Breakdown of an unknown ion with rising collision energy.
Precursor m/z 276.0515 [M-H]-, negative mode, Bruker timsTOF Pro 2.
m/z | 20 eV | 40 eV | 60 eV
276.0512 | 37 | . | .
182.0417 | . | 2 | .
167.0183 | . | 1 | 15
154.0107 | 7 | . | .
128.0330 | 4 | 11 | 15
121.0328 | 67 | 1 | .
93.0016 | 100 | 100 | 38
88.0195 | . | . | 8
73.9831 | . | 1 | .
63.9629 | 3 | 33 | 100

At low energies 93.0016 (C2H5O2S-) dominates the spectrum; 63.9629 (O2S-) does so at high energies.
Q: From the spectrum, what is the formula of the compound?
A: C11H13F2NO3S
Q: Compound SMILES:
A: CCS(=O)(=O)C(C)C(=O)Nc1ccc(F)c(F)c1
Q: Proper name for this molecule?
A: N-(3,4-difluorophenyl)-2-(ethanesulfonyl)propanamide
